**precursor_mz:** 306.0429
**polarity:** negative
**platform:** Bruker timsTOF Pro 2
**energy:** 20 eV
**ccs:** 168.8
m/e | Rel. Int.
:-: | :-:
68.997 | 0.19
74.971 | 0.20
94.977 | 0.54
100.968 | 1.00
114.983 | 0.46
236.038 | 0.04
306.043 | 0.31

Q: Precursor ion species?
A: [M-H]-
Q: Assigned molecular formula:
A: C12H12F3NO3S
Q: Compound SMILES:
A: O=C(CSC(F)(F)F)NCc1ccc2c(c1)OCCO2
